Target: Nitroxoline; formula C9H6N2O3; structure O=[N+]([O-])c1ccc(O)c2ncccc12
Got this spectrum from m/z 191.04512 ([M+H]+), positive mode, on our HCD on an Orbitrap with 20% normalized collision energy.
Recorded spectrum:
abundant (over 30%): 145.05190 [C9H7NO+], 191.04474 [C9H7N2O3+]. low abundance (up to 5%): 148.03893, 161.04680.
